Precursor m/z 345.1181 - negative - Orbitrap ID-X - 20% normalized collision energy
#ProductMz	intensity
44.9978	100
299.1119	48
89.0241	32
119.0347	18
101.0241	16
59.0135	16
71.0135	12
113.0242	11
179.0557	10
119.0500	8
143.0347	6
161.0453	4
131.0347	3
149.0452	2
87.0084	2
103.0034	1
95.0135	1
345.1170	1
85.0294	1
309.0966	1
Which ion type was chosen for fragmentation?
[M+HCOO]-
What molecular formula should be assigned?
C14H20O7
Structure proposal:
OCC1OC(OCCc2ccc(O)cc2)C(O)C(O)C1O
Any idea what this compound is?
Salidroside
Has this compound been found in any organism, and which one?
Rhodiola rosea, Rhodiola sachalinensis, Rhodiola quadrifida and 50 more
